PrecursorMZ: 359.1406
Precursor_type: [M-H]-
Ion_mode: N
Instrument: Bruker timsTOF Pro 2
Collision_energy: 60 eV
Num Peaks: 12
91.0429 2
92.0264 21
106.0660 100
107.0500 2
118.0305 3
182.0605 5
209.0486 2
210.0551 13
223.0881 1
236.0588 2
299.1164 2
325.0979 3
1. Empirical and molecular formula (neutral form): C22H20N2O3
2. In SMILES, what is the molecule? COc1cccc(C(=O)Nc2ccccc2C(=O)Nc2cccc(C)c2)c1
3. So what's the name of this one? 3-methoxy-N-{2-[(3-methylphenyl)carbamoyl]phenyl}benzamide
